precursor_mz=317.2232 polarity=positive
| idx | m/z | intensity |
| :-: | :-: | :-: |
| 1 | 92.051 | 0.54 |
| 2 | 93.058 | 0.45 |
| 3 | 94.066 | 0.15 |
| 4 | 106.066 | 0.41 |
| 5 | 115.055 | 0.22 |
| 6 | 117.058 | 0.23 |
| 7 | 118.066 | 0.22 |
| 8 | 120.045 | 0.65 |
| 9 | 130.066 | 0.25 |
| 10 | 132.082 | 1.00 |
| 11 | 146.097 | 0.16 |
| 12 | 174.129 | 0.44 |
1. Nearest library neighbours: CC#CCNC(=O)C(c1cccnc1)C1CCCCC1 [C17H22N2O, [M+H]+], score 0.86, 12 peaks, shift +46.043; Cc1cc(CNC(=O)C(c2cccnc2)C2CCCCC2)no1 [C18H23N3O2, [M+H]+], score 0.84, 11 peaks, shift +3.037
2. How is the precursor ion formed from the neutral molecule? [M+H]+
3. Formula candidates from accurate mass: C12H28N8S (+0.5 ppm), C19H28N2O2 (+2.7 ppm), C14H29ClN6 (+5.4 ppm), C12H25FN8O (+7.6 ppm), C16H29F5 (-9.5 ppm); 12 CHNOPSFCl formulas within 10 ppm
4. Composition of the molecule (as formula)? C19H28N2O2
5. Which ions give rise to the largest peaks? 174.129 C12H16N+; 132.082 C9H10N+; 130.066 C9H8N+; 120.045 C7H6NO+; 117.058 C8H7N+; 106.066 C7H8N+; 93.058 C6H7N+; 92.051 C6H6N+
6. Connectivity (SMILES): O=C(NC1CCCCC1O)C(c1cccnc1)C1CCCCC1
7. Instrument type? Bruker timsTOF Pro 2
8. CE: 60 eV
9. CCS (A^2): 186.0
